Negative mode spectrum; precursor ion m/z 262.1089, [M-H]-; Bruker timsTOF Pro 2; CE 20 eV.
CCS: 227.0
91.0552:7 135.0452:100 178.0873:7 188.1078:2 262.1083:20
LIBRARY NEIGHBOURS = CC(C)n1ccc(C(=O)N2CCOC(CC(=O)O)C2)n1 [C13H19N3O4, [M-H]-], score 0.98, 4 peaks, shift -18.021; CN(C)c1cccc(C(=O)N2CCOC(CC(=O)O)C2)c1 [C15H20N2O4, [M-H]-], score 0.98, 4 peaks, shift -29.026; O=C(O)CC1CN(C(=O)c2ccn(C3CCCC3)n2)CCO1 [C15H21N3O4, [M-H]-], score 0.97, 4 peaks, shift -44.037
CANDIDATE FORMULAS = C14H17NO4 (+1.6 ppm), C12H19F2NOS (+2.4 ppm), C9H18ClN5O2 (+4.8 ppm), C8H18N5O3P (+5.5 ppm); 14 CHNOPSFCl formulas within 10 ppm
FORMULA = C14H17NO4
SMILES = Cc1cccc(C(=O)N2CCOC(CC(=O)O)C2)c1
NAME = 2-[4-(3-methylbenzoyl)morpholin-2-yl]acetic acid
